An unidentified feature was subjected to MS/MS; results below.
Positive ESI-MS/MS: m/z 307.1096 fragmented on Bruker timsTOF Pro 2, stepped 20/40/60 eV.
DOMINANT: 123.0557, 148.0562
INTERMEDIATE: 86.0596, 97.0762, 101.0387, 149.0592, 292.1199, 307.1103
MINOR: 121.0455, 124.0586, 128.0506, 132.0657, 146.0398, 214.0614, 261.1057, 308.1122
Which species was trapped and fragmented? [M+H]+. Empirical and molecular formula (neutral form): C15H15FN2O4. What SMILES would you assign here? O=C(Cc1c[nH]c2cc(F)ccc12)NC1(C(=O)O)CCOC1.
